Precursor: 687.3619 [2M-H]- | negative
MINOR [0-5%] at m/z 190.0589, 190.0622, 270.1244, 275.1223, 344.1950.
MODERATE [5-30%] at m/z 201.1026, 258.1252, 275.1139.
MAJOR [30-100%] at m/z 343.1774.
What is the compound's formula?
C18H24N4O3
Identify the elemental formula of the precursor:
C36H47N8O6-
Identify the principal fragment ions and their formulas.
343.1774 C18H23N4O3-; 275.1139 C13H15N4O3-; 258.1252 C14H16N3O2-; 201.1026 C12H13N2O-; 190.0622 C9H8N3O2-
Double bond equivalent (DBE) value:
9
Which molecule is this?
3-[1-(1-cyclopentyl-2-oxo-2,3-dihydro-1H-1,3-benzodiazol-5-yl)-N-methylformamido]-N-methylpropanamide
SMILES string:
CNC(=O)CCN(C)C(=O)c1ccc2c(c1)[nH]c(=O)n2C1CCCC1
Instrument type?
Bruker timsTOF Pro 2
Collision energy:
60 eV
Collision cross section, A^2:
269.1
